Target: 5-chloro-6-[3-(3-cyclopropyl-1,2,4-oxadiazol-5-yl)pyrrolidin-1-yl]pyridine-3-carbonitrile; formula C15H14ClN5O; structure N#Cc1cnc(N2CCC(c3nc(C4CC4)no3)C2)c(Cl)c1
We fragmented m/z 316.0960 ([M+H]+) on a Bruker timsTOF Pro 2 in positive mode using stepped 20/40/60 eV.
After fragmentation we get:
# dominant (> 30 %)
166.016 [C7H5ClN3+] / 181.063 / 232.029 [C11H7ClN3O+] / 234.043 [C11H9ClN3O+] / 316.095 [C15H15ClN5O+]
# intermediate (5–30 %)
87.045 / 103.029 [C6H3N2+] / 109.980 [C5HClN+] / 136.990 [C6H2ClN2+] / 151.086 [C8H11N2O+] / 164.003 / 169.065 / 178.018 / 189.024 / 206.043 / 206.050 / 207.053 / 216.033 / 216.040 / 236.094
